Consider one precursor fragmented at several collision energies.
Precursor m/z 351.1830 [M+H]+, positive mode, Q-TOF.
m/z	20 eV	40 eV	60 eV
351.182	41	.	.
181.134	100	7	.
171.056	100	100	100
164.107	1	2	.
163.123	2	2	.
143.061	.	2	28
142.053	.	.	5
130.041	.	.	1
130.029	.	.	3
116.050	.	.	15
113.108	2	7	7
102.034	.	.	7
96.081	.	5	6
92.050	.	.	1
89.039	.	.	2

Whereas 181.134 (C10H17N2O+) is the most intense fragment under gentle conditions, 171.056 (C10H7N2O+) prevails under harsh ones.
FRAGMENTS: 181.134 C10H17N2O+, 171.056 C10H7N2O+, 143.061 C9H7N2+, 116.050 C8H6N+
FORMULA: C20H22N4O2
SMILES: O=C(C1CC1)N1CC2CCC(C1)N2C(=O)c1ccccc1-c1ncc[nH]1
